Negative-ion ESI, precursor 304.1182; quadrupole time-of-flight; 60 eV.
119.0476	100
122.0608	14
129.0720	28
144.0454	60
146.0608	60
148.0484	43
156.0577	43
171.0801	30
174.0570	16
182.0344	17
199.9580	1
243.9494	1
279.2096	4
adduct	[M-H]-
formula	C16H19NO5
rdbe	8
groups	carboxylic acid; amide; benzene ring
smiles	O=C(CC1CCCO1)NC(C(=O)O)c1ccc2c(c1)CCO2
